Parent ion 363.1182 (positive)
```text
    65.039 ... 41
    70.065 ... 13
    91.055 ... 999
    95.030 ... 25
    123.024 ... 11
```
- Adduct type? [M+H]+
- Possible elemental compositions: C18H16F6O (+1.1 ppm), C18H19FN2O3S (+2.4 ppm), C16H21F3N2S2 (+3.0 ppm), C26H18S (-5.5 ppm), C14H15FN8OS (+9.9 ppm); 117 CHNOPSFCl formulas within 10 ppm
- State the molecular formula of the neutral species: C18H19FN2O3S
- Major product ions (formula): 91.055 C7H7+
- Are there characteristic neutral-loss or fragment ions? 91.055 = benzyl/tropylium
- 2D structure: O=C(NCc1ccccc1)c1ccc(F)c(S(=O)(=O)N2CCCC2)c1
- MS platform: Bruker timsTOF Pro 2
- Which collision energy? 60 eV
- CCS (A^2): 190.1
